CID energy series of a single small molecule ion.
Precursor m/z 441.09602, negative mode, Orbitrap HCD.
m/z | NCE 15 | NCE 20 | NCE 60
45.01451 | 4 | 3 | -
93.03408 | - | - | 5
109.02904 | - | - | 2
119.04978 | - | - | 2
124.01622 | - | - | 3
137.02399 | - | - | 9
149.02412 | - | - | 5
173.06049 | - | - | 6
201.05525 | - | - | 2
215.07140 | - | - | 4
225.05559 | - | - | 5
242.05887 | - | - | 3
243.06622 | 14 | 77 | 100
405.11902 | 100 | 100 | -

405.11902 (C20H21O9-) dominates at low energy and 243.06622 (C14H11O4-) at high energy.
Adduct: [M+Cl]-
Fragments: 405.11902 C20H21O9-; 243.06622 C14H11O4-
Formula: C20H22O9
Class: Stilbenes / Stilbene glycosides
Smiles: OCC1OC(Oc2c(O)cc(O)cc2C=Cc2ccc(O)cc2)C(O)C(O)C1O
